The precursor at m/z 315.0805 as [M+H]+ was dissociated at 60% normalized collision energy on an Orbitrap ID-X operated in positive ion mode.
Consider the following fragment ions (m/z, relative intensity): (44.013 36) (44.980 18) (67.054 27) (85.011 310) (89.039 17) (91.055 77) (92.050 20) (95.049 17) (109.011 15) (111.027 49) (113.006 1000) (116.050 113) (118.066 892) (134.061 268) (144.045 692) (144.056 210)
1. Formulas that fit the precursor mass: C11H17F2O6P (+0.5 ppm), C10H20Cl2N4OS (-0.8 ppm), C16H14N2O3S (+2.3 ppm), C11H15ClN6OS (+5.0 ppm); 33 CHNOPSFCl formulas within 5 ppm
2. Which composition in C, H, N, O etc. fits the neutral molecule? C16H14N2O3S
3. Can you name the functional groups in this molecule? carboxylic acid; amide; benzene ring; indole; thiophene
4. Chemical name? 3-[(1H-indol-6-yl)formamido]-3-(thiophen-2-yl)propanoic acid
5. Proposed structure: c1c[nH]c2cc(C(=O)NC(CC(=O)O)c3cccs3)ccc12
